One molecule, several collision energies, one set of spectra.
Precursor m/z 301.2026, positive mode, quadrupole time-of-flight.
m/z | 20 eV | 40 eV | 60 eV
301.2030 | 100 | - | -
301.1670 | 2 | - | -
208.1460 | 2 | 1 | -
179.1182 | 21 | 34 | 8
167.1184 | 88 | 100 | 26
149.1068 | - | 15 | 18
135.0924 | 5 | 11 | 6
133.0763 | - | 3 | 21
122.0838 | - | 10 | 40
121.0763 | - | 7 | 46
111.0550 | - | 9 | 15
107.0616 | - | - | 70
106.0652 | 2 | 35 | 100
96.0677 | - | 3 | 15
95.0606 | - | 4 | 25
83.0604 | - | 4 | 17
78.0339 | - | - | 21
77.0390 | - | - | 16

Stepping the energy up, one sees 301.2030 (C17H25N4O+) lose its lead to 106.0652 (C7H8N+).
Fragmented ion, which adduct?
[M+H]+
Formula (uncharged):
C17H24N4O
Annotated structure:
Cn1ccnc1C1OCCCC1CNCCc1cccnc1
Proposed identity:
{[(2R,3S)-2-(1-methyl-1H-imidazol-2-yl)oxan-3-yl]methyl}[2-(pyridin-3-yl)ethyl]amine
